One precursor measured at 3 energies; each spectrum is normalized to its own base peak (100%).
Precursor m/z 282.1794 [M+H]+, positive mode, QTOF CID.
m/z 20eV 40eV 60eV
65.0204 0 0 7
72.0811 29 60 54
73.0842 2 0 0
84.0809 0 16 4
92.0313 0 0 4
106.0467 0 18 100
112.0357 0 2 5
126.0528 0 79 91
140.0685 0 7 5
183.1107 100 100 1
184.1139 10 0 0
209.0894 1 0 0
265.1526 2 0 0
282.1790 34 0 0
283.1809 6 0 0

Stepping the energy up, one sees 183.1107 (C7H14F3N2+) lose its lead to 106.0467 (C4H6F2N+).
{"fragments": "183.1107 C7H14F3N2+; 126.0528 C4H7F3N+; 106.0467 C4H6F2N+; 84.0809 C5H10N+; 72.0811 C4H10N+", "formula": "C12H22F3N3O", "smiles": "CCCC(N)C(=O)N1CCN(CC(F)(F)F)C(C)C1"}
